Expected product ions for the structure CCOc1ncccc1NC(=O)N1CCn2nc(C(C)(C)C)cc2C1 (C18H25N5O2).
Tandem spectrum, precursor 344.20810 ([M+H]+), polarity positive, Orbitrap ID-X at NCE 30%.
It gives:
# & mass & RA \\
1 & 124.08697 & 6 \\
2 & 137.03460 & 58 \\
3 & 137.10740 & 11 \\
4 & 165.06603 & 25 \\
5 & 180.14965 & 100 \\
6 & 206.12902 & 55 \\
7 & 208.18107 & 15 \\
8 & 344.20830 & 19 \\
